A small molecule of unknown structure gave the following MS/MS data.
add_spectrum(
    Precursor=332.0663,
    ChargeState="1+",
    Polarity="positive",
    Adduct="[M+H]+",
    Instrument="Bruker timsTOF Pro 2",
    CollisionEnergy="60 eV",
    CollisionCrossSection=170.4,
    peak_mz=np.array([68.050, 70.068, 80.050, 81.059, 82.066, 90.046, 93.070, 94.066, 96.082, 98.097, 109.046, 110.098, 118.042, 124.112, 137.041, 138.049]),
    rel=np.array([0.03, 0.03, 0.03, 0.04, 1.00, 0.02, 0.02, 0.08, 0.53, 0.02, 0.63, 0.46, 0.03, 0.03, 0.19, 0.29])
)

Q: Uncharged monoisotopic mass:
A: 331.0583
Q: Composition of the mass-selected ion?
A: C14H20BrFNO2+
Q: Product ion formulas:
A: 109.046 C7H6F+; 96.082 C6H10N+; 82.066 C5H8N+
Q: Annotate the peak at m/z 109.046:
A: C7H6F+
Q: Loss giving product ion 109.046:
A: C7H14BrNO2
Q: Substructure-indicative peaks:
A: 109.046 = fluorobenzyl
Q: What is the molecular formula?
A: C14H19BrFNO2
Q: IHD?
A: 5
Q: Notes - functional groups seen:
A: alcohol, tertiary amine, benzene ring, piperidine, aryl fluoride, aryl bromide
Q: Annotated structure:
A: CC1CN(CCOc2cc(F)cc(Br)c2)CCC1O
